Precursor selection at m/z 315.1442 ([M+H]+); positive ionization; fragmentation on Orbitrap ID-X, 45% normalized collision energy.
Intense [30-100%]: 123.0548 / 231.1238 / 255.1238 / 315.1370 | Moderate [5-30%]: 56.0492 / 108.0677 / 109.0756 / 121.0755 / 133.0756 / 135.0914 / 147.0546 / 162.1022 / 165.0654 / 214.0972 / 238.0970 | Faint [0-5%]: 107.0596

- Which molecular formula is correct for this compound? C16H18N4O3
- What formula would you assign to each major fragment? 255.1238 C14H15N4O+; 231.1238 C12H15N4O+; 123.0548 C6H7N2O+
- SMILES: CC(=O)Nc1ccc(Oc2ccc(NC(C)=O)c(N)c2)cc1N
